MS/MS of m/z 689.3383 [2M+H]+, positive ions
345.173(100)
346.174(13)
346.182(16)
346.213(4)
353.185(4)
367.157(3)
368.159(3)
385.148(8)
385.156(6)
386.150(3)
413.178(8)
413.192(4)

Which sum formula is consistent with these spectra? C18H21FN4O2. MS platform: Bruker timsTOF Pro 2. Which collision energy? 20 eV. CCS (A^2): 268.7.
